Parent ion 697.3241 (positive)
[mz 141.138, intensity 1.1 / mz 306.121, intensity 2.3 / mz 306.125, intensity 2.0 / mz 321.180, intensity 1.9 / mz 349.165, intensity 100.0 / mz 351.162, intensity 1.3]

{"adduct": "[2M+H]+", "neutral_mass": "348.1586", "formula": "C20H20N4O2", "smiles": "Cn1c(-c2ccc(NC(=O)C3CC(=O)N(C)C3)cc2)nc2ccccc21", "instrument": "Bruker timsTOF Pro 2", "collision_energy": "stepped 20/40/60 eV", "ccs": "262.5"}
